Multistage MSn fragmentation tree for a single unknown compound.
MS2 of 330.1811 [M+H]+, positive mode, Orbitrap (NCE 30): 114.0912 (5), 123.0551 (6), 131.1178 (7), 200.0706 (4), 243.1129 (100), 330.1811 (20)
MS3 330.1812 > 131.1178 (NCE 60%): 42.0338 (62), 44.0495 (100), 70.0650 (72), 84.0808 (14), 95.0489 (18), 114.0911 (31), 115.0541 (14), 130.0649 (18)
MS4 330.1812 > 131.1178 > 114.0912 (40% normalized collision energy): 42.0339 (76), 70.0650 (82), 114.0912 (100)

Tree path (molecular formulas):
C18H24N3O3+ -(C12H9NO2)-> C6H15N2O+ -(H3N)-> C6H12NO+
Top-ranked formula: C18H23N3O3. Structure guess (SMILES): c1cc(C)ccc1-c1cc(CC(=O)NCCN2CCOCC2)no1.
